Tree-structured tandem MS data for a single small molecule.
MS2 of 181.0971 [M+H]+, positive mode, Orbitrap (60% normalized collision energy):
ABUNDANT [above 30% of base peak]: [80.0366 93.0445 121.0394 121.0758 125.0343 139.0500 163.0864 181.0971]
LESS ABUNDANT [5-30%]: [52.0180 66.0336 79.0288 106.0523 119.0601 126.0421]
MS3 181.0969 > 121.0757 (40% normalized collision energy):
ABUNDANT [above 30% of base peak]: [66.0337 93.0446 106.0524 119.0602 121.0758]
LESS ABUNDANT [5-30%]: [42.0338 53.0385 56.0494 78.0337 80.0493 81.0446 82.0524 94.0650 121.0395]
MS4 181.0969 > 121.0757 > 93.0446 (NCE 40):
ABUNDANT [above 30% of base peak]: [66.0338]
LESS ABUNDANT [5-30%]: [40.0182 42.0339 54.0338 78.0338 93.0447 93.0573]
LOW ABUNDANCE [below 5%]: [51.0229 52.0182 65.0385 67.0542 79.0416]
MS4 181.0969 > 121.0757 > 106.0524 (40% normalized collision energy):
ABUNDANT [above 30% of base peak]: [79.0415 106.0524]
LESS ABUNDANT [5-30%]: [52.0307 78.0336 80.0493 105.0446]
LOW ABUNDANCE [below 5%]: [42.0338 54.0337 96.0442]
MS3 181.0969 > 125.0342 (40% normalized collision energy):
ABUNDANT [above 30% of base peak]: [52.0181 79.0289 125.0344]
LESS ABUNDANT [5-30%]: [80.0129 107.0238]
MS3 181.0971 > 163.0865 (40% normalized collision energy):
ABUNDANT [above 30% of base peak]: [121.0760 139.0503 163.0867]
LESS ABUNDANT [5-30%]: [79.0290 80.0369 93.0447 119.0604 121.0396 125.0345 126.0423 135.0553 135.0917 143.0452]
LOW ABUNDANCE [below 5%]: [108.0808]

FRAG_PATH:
C9H13N2O2+ -(C2H4O2)-> C7H9N2+ -(C2H4)-> C5H5N2+
C9H13N2O2+ -(C2H4O2)-> C7H9N2+ -(CH3)-> C6H6N2+
C9H13N2O2+ -(C4H8)-> C5H5N2O2+
C9H13N2O2+ -(H2O)-> C9H11N2O+
What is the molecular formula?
C9H12N2O2
Putative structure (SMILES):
C1CCC(C)n2cc(C(=O)O)nc21
